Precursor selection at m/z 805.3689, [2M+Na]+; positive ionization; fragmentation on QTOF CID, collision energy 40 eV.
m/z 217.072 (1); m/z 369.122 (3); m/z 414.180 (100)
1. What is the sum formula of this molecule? C23H25N3O3
2. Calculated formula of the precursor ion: C46H50N6NaO6+
3. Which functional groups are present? amide, methoxy, benzene ring, pyrazole
4. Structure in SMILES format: COc1cccc(C(=O)N(C)C)c1OCc1nn(-c2ccccc2)c2c1CCC2
